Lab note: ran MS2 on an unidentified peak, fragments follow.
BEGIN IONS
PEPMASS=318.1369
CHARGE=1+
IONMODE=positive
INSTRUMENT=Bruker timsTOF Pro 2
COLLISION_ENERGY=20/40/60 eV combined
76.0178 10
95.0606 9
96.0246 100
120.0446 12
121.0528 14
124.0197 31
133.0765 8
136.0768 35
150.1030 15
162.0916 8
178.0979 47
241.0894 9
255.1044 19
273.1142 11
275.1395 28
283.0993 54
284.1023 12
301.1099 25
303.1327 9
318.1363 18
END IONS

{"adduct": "[M+H]+", "formula": "C15H16FN5O2", "smiles": "Cn1nccc1C1NC(=O)CCC1NC(=O)c1ccc(F)cn1"}
